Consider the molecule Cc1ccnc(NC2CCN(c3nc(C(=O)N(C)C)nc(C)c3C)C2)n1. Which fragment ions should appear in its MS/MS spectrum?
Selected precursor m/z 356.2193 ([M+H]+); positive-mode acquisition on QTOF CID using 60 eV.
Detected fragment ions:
Big peaks, above 30% of base peak: 134.0723 | Mid-size peaks, 5-30%: 93.0455,122.0726,133.0749,145.0771,147.0836,162.1037,174.1032 | Small peaks, below 5%: 110.0718,117.0582,132.0731,146.0747,157.0767,163.1009,175.1005
